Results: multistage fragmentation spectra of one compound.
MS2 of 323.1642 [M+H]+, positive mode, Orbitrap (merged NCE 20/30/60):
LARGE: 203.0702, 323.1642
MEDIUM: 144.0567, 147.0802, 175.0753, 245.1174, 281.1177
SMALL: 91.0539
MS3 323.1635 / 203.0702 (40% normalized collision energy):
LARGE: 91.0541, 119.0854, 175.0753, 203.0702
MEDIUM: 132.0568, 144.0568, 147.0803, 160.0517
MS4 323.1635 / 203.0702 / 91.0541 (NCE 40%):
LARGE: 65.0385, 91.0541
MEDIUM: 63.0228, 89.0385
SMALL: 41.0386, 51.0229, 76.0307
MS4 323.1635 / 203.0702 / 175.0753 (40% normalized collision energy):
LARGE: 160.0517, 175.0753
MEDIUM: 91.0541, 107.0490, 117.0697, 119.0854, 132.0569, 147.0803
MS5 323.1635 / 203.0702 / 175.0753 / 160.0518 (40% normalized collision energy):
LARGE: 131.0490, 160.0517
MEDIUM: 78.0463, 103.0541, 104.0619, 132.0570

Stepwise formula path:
C21H23O3+, minus C9H12 gives C12H11O3+, minus C5H4O3 gives C7H7+
C21H23O3+, minus C9H12 gives C12H11O3+, minus CO gives C11H11O2+, minus CH3 gives C10H8O2+
FORMULA: C21H22O3
SMILES: Cc1c(Cc2ccccc2)c(=O)oc2c(C)c(OC(C)C)ccc12
